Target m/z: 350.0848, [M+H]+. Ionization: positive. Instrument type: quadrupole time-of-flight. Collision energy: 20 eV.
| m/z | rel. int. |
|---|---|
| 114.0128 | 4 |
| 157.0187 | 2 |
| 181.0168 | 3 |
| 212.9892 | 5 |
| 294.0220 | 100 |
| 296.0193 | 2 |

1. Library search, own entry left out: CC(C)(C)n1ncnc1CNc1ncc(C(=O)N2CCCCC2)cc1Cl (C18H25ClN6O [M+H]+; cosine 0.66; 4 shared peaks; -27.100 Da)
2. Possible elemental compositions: C13H15N7OS2 (-1.2 ppm), C15H16ClN5OS (+3.2 ppm), C13H16FNO9 (-9.7 ppm); 101 CHNOPSFCl formulas within 10 ppm
3. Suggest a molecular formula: C15H16ClN5OS
4. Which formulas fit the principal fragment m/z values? 294.0220 C11H9ClN5OS+, 212.9892 C8H6ClN2OS+, 114.0128 C3H4N3S+
5. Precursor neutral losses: C4H8 (butene) to 294.0220
6. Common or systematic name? 2-{[(1-tert-butyl-1H-1,2,4-triazol-5-yl)methyl]sulfanyl}-5-(3-chlorophenyl)-1,3,4-oxadiazole
7. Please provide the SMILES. CC(C)(C)n1ncnc1CSc1nnc(-c2cccc(Cl)c2)o1
